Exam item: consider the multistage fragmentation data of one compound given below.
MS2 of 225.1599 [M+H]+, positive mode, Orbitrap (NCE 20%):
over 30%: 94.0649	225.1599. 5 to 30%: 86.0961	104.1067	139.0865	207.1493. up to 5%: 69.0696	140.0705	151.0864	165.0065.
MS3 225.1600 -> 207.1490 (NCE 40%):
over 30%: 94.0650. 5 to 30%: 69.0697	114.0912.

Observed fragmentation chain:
C12H21N2O2+ -(H2O)-> C12H19N2O+
Formula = C12H20N2O2
Smiles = C(O)C(NC(=O)C(C)n1cccc1)C(C)C
